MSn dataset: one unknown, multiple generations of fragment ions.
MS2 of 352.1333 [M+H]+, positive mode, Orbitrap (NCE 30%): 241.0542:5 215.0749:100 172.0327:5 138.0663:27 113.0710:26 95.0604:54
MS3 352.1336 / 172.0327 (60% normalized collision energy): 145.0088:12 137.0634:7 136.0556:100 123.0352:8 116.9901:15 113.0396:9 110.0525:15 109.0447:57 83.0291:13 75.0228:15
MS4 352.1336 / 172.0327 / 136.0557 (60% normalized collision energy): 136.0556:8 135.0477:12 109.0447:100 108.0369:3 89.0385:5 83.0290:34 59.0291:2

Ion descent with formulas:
C16H20ClFN5O+, minus C8H12N4O gives C8H8ClFN+, minus ClH gives C8H7FN+
FORMULA	C16H19ClFN5O
SMILES	N(Cc1cc(C)[nH]n1)C(=O)N1CCN(c2ccc(F)cc2Cl)CC1
